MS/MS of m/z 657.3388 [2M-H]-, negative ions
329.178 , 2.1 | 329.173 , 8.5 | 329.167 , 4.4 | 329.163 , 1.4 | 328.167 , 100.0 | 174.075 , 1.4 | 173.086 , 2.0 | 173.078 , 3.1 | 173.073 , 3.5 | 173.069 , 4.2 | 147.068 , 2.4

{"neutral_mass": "329.1739", "formula": "C18H23N3O3", "precursor_ion": "C36H45N6O6-", "groups": "urea; benzene ring; pyridine", "smiles": "O=C(NCCC1CCCCO1)NCc1cc(=O)[nH]c2ccccc12", "instrument": "Bruker timsTOF Pro 2", "collision_energy": "stepped 20/40/60 eV", "ccs": "243.0"}
